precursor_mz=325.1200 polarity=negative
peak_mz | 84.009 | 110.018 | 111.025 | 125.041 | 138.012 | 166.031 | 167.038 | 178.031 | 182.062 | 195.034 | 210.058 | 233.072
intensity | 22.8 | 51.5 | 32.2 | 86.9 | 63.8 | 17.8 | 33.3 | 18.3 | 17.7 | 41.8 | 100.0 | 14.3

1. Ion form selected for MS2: [M-H]-
2. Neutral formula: C15H19FN2O5
3. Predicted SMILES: COc1ccc(C(=O)N2CC(O)C(N(C)CC(=O)O)C2)cc1F
4. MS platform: Bruker timsTOF Pro 2
5. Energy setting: 40 eV
6. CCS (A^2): 182.8
